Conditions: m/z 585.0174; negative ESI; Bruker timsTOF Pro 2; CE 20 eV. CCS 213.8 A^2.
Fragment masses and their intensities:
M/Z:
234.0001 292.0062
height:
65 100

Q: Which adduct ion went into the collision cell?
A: [2M-H]-
Q: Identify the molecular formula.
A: C10H12ClNO5S
Q: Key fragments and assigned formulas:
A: 292.0062 C10H11ClNO5S-; 234.0001 C8H9ClNO3S-
Q: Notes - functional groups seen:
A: carboxylic acid, sulfonamide, benzene ring, aryl chloride
Q: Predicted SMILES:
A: CCNS(=O)(=O)c1ccc(OCC(=O)O)c(Cl)c1
